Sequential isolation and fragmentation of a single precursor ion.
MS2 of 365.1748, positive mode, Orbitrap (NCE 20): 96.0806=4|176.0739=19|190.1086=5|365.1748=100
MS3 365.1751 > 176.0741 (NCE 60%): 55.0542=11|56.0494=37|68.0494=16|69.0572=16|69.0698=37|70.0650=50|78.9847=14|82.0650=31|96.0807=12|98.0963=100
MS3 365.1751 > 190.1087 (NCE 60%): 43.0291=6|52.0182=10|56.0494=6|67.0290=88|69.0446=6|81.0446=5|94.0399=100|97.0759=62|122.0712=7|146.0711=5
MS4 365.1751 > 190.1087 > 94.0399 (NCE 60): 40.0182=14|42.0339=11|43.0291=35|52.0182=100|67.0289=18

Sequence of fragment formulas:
C16H25N6O2S+ -(C9H11N5)-> C7H14NO2S+
C16H25N6O2S+ -(C7H13NO2S)-> C9H12N5+ -(C5H8N2)-> C4H4N3+
- What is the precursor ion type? [M+H]+
- Neutral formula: C16H24N6O2S
- Can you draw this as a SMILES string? Cc1cc(C)n(-c2ccnc(NC3CCN(S(C)(=O)=O)CC3C)n2)n1
